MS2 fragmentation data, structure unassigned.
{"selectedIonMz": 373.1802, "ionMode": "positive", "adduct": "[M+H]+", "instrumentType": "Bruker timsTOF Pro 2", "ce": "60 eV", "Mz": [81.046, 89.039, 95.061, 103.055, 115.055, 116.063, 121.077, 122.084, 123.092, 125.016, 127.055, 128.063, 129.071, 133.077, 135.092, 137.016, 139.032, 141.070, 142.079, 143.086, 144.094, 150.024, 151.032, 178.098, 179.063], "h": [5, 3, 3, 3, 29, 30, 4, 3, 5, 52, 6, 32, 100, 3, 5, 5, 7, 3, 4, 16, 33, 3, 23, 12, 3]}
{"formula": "C20H25ClN4O", "smiles": "C(=O)(NC(c1ccc(Cl)cc1)C1CC1C)N1CCCC(c2ncc[nH]2)C1", "name": "N-[(4-chlorophenyl)(2-methylcyclopropyl)methyl]-3-(1H-imidazol-2-yl)piperidine-1-carboxamide"}
